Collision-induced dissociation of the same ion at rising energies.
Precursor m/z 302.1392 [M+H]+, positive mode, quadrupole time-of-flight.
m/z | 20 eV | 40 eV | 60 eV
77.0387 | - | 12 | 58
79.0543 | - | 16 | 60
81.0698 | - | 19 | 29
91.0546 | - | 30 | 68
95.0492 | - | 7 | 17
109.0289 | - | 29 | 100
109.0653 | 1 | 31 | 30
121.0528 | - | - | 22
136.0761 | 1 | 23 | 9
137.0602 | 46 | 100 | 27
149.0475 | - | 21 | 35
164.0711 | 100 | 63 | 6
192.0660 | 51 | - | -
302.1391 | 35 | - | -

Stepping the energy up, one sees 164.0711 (C9H10NO2+) lose its lead to 109.0289 (C6H5O2+).
Q: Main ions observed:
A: 192.0660 C10H10NO3+, 164.0711 C9H10NO2+, 149.0475 C8H7NO2+, 137.0602 C8H9O2+, 136.0761 C8H10NO+, 121.0528 C7H7NO+, 109.0653 C7H9O+, 109.0289 C6H5O2+
Q: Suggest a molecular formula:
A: C17H19NO4
Q: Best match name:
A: 6-methoxy-4-[3-(propan-2-yl)furan-2-carbonyl]-3,4-dihydro-2H-1,4-benzoxazine
Q: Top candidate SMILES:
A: COc1ccc2c(c1)N(C(=O)c1occc1C(C)C)CCO2
